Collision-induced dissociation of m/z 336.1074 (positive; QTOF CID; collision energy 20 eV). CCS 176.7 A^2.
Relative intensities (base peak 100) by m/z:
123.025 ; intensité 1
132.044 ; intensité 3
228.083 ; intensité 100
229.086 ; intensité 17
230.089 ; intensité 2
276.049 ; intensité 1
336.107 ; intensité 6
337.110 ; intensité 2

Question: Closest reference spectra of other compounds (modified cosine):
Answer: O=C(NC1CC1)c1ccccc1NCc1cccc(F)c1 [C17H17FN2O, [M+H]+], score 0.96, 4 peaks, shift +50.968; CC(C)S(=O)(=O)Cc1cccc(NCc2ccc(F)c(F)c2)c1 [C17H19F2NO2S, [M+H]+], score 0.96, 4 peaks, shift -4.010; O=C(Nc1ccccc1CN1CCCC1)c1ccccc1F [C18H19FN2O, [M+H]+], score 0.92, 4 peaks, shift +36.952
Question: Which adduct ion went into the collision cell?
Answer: [M+H]+
Question: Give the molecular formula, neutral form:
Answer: C17H18FNO3S
Question: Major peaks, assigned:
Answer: 228.083 C14H11FNO+
Question: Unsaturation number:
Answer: 9
Question: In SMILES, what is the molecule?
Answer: CC(C)S(=O)(=O)Cc1cccc(NC(=O)c2cccc(F)c2)c1
Question: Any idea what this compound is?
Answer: 3-fluoro-N-{3-[(propane-2-sulfonyl)methyl]phenyl}benzamide
